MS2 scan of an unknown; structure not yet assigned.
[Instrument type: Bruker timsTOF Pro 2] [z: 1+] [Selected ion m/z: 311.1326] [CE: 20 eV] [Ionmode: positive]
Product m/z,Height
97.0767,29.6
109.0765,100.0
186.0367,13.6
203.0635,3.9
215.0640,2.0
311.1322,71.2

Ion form [M+H]+; neutral M computed as 311.1326 - 1.0073 = 310.1253.
Formula: C14H16F2N4O2, +3.8 ppm, RDBE 8 (one of 38 candidates at 10 ppm).
Assign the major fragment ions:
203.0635 C8H9F2N2O2+, loss of C6H8N2
186.0367 C8H6F2NO2+, loss of C6H11N3
109.0765 C6H9N2+, loss of C8H8F2N2O2
97.0767 C5H9N2+, loss of C9H8F2N2O2
Fragment-to-structure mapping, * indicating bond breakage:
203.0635 *NC(=O)c1cccnc1OCC(F)F
186.0367 *C(=O)c1cccnc1OCC(F)F
109.0765 *Cc1c(C)n[nH]c1C
97.0767 *c1c(C)n[nH]c1C
Everything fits Cc1n[nH]c(C)c1CNC(=O)c1cccnc1OCC(F)F, a C14H16F2N4O2 molecule.
